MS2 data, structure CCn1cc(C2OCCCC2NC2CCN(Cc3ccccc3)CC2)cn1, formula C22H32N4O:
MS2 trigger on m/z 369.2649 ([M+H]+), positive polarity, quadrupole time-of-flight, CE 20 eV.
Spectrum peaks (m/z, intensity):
>30%: 174.1283 [C12H16N+], 179.1184 [C10H15N2O+], 369.2654 [C22H33N4O+]
5-30%: 146.0966 [C10H12N+], 172.1124 [C12H14N+], 191.1548 [C12H19N2+]
<5%: 91.0546 [C7H7+], 236.1757 [C13H22N3O+]
